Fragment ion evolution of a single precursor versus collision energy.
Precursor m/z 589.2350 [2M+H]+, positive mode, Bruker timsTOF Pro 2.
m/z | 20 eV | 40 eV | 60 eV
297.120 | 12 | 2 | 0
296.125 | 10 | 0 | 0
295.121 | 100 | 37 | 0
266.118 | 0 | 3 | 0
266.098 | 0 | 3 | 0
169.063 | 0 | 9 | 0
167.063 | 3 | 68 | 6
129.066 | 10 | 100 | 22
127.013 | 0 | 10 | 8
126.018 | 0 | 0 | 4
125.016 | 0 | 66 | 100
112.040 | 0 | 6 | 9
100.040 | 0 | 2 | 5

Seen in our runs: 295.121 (C15H20ClN2O2+) tops the low-energy scan, 125.016 (C7H6Cl+) tops the high-energy scan.
1. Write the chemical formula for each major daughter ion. 295.121 C15H20ClN2O2+; 167.063 C10H12Cl+; 129.066 C5H9N2O2+; 125.016 C7H6Cl+
2. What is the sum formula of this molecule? C15H19ClN2O2
3. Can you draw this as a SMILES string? CC(C)C(NC(=O)C1CNC(=O)C1)c1ccccc1Cl
